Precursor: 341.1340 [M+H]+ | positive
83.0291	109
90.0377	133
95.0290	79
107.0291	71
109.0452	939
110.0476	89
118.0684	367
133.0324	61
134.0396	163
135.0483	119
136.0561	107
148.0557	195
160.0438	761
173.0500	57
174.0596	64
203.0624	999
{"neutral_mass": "340.1257", "candidate_formulas": "C12H20F3N4O2P (-2.6 ppm), C16H21FN2O3S (+3.0 ppm), C17H22FO4P (+8.1 ppm); 68 CHNOPSFCl formulas within 10 ppm", "formula": "C16H21FN2O3S", "fragments": "203.0624 C11H8FN2O+; 148.0557 C9H7FN+; 136.0561 C8H7FN+; 134.0396 C8H5FN+; 118.0684 C5H12NS+; 109.0452 C7H6F+; 95.0290 C6H4F+; 90.0377 C3H8NS+", "rdbe": "7", "smiles": "O=C(Cc1ccc(F)cc1)NC(CO)C(=O)N1CCCSCC1", "instrument": "Bruker timsTOF Pro 2", "collision_energy": "60 eV", "ccs": "178.0"}
